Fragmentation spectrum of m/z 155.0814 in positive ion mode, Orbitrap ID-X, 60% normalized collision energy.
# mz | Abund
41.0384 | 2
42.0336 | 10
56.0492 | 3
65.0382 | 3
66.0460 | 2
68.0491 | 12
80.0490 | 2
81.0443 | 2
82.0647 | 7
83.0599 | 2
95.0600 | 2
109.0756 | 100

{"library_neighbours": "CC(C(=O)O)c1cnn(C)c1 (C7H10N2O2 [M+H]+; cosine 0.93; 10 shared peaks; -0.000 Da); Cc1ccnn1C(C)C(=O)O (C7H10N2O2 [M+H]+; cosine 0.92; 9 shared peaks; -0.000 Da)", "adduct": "[M+H]+", "candidate_formulas": "C7H10N2O2 (-0.7 ppm)", "formula": "C7H10N2O2", "rdbe": "4", "smiles": "Cc1cc(CC(=O)O)n(C)n1"}
